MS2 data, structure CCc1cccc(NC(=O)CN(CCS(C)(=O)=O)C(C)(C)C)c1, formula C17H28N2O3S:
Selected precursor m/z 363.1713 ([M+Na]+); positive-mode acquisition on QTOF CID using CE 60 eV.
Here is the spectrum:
               m/z  RelativeIntensity
           77.0382                  5
           91.0546                  8
          103.0544                100
          105.0696                  3
          115.0543                  5
          117.0697                  7
          127.0546                  4
          128.0623                 18
          130.0656                 50
          131.0851                  3
          143.0857                  5
          144.0807                  3
          158.0606                 54
          160.1125                  3
CCS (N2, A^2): 191.9
